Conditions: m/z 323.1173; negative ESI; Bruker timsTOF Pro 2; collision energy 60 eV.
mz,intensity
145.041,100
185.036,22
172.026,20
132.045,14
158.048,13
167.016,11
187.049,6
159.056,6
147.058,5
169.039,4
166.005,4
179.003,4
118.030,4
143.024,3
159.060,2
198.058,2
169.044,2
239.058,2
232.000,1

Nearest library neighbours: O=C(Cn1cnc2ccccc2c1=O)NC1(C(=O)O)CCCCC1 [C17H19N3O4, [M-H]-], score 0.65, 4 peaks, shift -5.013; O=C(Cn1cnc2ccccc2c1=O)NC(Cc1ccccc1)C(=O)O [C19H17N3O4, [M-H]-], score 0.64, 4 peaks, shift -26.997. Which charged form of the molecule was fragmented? [M-H]-. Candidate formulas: C16H21ClN2O3 (+1.6 ppm), C12H22F2N4S2 (-2.5 ppm), C14H20N4O3S (-3.2 ppm), C19H17FN2O2 (-8.7 ppm), C12H17ClN8O (+9.8 ppm); 49 CHNOPSFCl formulas within 10 ppm. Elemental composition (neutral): C16H21ClN2O3. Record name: 2-chloro-N-(cyclopropylmethyl)-5-acetamido-N-(2-methoxyethyl)benzamide. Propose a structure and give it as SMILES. COCCN(CC1CC1)C(=O)c1cc(NC(C)=O)ccc1Cl.
